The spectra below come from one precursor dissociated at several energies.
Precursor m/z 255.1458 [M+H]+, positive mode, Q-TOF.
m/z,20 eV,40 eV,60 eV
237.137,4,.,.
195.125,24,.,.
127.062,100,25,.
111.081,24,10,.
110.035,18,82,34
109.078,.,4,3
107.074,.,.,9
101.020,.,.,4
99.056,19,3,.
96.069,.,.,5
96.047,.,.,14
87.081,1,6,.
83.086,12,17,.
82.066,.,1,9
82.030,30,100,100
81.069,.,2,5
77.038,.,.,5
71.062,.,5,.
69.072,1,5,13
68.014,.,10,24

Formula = C11H18N4O3
Smiles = CCC(CC)(CC(=O)O)NC(=O)c1cn(C)nn1
